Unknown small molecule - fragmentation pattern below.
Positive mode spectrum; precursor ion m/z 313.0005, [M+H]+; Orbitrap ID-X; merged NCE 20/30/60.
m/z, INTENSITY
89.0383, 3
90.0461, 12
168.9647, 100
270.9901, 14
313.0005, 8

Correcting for [M+H]+, the parent compound comes out at 313.0005 - 1.0073 = 311.9932 Da.
Elemental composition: C12H13BrN2OS, +0.1 ppm, RDBE 7.
Annotated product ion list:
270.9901 C10H12BrN2S+, loss of ketene (C2H2O)
168.9647 C7H6Br+, loss of C5H8N2OS
90.0461 C7H6+, loss of C5H8BrN2OS
Bond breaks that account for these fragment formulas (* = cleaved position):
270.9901 *N1CCN=C1SCc1ccc(Br)cc1
168.9647 *Cc1ccc(Br)cc1
90.0461 *Cc1ccc(*)cc1
The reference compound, S(Cc1ccc(Br)cc1)C1=NCCN1C(C)=O, has the formula C12H13BrN2OS.
